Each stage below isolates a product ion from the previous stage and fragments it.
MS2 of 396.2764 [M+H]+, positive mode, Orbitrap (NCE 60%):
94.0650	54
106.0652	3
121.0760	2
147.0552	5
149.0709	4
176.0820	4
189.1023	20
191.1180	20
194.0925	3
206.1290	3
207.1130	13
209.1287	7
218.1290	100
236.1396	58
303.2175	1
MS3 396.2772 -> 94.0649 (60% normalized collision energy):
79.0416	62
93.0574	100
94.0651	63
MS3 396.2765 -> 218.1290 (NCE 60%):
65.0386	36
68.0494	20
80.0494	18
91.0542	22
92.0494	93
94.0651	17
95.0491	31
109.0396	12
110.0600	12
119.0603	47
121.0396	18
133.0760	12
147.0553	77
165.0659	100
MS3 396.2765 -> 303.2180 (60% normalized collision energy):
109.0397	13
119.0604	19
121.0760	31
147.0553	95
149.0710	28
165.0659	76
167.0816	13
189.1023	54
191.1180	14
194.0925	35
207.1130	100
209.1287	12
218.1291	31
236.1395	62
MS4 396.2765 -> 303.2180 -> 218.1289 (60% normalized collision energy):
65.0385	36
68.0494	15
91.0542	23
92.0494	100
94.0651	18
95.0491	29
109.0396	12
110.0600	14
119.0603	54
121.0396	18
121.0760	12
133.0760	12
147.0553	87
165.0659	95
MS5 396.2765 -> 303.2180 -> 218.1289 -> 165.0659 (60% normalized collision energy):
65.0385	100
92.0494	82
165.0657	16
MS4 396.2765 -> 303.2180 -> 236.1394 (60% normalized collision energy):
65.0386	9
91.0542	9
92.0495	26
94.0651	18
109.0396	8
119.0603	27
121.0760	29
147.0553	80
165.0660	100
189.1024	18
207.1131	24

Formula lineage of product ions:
C23H34N5O+ -(C17H26N4O)-> C6H8N+
C23H34N5O+ -(C11H18N2)-> C12H16N3O+
C23H34N5O+ -(C6H7N)-> C17H27N4O+ -(C5H11N)-> C12H16N3O+
Proposed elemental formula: C23H33N5O
Structure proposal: CCCn1nc(C(=O)N2CCCCC2)c2c1CCC(NCCc1ccncc1)C2
